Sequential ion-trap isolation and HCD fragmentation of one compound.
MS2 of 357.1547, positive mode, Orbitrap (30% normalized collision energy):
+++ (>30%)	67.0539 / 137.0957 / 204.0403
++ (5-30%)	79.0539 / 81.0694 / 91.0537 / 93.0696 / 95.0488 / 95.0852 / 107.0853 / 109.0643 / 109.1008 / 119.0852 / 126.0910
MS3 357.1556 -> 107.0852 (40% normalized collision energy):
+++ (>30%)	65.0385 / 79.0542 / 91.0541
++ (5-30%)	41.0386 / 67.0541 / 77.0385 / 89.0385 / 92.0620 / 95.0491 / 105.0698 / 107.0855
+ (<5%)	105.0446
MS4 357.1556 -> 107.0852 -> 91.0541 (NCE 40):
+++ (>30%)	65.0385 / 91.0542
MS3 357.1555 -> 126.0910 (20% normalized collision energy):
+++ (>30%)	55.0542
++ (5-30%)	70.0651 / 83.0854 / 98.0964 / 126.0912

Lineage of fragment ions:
C18H21N4O4+ -(C10H10N4O4)-> C8H11+ -(CH4)-> C7H7+
C18H21N4O4+ -(C11H9N3O3)-> C7H12NO+
{"adduct": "[M+H]+", "formula": "C18H20N4O4", "smiles": "C1CC2(C1)C(NC(=O)c1cc(C)c3c(=O)[nH]c(=O)[nH]c3n1)C1CCOC12"}
